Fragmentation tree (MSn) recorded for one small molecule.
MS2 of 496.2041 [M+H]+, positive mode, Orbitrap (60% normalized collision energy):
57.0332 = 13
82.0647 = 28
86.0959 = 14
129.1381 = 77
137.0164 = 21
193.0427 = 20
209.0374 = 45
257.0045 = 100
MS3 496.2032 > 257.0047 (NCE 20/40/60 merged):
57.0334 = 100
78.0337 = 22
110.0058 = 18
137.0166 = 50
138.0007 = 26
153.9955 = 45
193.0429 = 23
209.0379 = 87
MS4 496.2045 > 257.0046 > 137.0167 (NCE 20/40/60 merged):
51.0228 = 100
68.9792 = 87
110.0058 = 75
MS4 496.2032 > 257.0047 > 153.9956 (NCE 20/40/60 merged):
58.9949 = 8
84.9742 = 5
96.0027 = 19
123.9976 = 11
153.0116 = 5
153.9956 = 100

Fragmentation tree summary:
C22H34N5O4S2+ -(C13H25N3O)-> C9H9N2O3S2+ -(C3H4O3S)-> C6H5N2S+
C22H34N5O4S2+ -(C13H25N3O)-> C9H9N2O3S2+ -(C3H5NOS)-> C6H4NO2S+
FORMULA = C22H33N5O4S2
SMILES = CCCN1CCN(C(=O)C2CCN(S(=O)(=O)c3cc(-c4noc(CC)n4)sc3C)CC2)CC1
